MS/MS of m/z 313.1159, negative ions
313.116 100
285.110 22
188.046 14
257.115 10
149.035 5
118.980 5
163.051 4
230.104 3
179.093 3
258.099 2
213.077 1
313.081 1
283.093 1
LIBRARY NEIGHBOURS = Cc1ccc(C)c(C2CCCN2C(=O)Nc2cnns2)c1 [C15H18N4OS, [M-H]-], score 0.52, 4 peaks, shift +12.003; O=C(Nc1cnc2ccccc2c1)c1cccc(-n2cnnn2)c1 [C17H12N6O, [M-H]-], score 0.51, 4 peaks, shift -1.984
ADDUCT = [M-H]-
CANDIDATE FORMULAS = C12H24ClFN2O2S (+0.2 ppm), C14H28Cl2OS (-2.0 ppm), C13H14N8O2 (-2.5 ppm), C11H23ClN2O6 (-4.1 ppm), C14H23N2O2PS (+4.4 ppm); 23 CHNOPSFCl formulas within 5 ppm
FORMULA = C13H14N8O2
CLASS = Organonitrogen compounds / Amines
NAME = Molidustat
SMILES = O=c1c(-n2ccnn2)c[nH]n1-c1cc(N2CCOCC2)ncn1
INSTRUMENT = Orbitrap ID-X
COLLISION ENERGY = 20% (normalized)
